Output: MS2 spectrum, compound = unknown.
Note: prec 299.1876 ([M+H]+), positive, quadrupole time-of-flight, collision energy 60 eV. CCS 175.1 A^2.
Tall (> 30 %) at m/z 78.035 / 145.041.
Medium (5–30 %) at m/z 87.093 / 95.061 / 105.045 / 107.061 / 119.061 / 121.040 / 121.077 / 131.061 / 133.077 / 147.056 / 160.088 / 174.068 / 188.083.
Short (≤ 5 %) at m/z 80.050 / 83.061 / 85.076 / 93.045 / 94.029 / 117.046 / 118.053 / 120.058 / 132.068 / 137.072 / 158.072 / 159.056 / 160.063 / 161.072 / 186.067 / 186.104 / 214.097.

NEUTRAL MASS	298.1794
PRECURSOR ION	C17H23N4O+
FRAGMENTS	188.083 C10H10N3O+, 160.088 C9H10N3+, 147.056 C8H7N2O+, 145.041 C8H5N2O+, 78.035 C5H4N+
FORMULA	C17H22N4O
RDBE	9
GROUPS	tertiary amine; aniline nitrogen; pyridine; piperazine; pyrimidine
SMILES	O=c1cc(N2CCN(C3CCCC3)CC2)nc2ccccn12
